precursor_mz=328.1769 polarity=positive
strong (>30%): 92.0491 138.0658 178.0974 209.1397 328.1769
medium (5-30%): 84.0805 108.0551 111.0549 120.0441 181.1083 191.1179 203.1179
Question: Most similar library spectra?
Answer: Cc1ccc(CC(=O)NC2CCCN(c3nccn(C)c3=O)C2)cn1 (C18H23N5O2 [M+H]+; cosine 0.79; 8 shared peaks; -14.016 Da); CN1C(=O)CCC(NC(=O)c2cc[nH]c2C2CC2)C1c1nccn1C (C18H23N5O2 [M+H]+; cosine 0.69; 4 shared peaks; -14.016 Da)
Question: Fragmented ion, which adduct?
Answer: [M+H]+
Question: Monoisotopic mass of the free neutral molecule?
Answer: 327.1695
Question: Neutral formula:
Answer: C17H21N5O2
Question: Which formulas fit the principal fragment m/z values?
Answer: 209.1397 C10H17N4O+, 191.1179 C11H15N2O+, 178.0974 C9H12N3O+, 138.0658 C6H8N3O+, 120.0441 C7H6NO+, 108.0551 C5H6N3+, 92.0491 C6H6N+, 84.0805 C5H10N+
Question: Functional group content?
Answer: amide, methoxy, pyridine, pyrrolidine
Question: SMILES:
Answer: C1CC(N(C)C(=O)Cc2cccnc2)CN1c1nccnc1OC
Question: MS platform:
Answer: Orbitrap ID-X
Question: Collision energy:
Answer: merged NCE 20/30/60
